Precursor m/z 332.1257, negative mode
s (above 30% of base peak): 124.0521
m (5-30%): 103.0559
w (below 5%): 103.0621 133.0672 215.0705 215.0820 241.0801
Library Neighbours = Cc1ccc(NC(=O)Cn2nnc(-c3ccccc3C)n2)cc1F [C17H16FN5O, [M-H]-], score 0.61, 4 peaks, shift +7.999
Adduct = [M-H]-
Candidate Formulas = C17H23N3S2 (-1.1 ppm), C16H19N3O5 (+1.5 ppm), C9H19F4N7S (-8.7 ppm); 54 CHNOPSFCl formulas within 10 ppm
Formula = C16H19N3O5
Fragments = 124.0521 C5H6N3O-; 103.0559 C8H7-
Groups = carboxylic acid, amide, methoxy, benzene ring, pyrazole
Smiles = COc1ccc(C(CC(=O)O)NC(=O)c2ccnn2C)cc1OC
Instrument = Bruker timsTOF Pro 2
Collision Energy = 40 eV
Ccs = 183.2
